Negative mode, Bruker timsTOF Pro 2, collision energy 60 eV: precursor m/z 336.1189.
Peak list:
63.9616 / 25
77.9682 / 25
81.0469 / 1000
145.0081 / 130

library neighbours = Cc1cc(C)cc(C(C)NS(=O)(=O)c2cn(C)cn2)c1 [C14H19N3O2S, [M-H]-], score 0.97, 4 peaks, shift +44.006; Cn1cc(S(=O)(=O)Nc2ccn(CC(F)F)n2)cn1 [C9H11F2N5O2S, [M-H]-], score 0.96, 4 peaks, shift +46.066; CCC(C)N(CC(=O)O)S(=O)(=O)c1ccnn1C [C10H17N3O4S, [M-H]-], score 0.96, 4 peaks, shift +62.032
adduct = [M-H]-
neutral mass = 337.1260
formula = C16H20FN3O2S
fragments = 145.0081 C4H5N2O2S-
smiles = Cn1cc(S(=O)(=O)NCC2(c3ccc(F)cc3)CCCC2)cn1
